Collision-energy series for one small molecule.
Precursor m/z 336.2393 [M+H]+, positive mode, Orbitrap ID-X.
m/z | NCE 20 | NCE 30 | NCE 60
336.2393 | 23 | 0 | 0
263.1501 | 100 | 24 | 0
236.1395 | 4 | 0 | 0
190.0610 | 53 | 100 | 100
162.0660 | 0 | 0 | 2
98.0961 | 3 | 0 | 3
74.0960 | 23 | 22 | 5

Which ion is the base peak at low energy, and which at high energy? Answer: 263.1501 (C13H19N4O2+) and 190.0610 (C9H8N3O2+), respectively.
Fragments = 263.1501 C13H19N4O2+, 190.0610 C9H8N3O2+, 74.0960 C4H12N+
Formula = C17H29N5O2
Smiles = CCN(CC)C(=O)Nc1cc(NC(=O)N(CC)CC)c(C)nc1C
